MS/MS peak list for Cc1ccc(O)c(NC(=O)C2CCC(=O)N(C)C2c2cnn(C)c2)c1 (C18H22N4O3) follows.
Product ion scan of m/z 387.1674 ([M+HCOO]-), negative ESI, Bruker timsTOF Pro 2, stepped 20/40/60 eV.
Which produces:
121.0532 6
122.0609 89
148.0408 11
266.1310 4
284.1394 3
341.1625 100
CCS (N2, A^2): 204.2
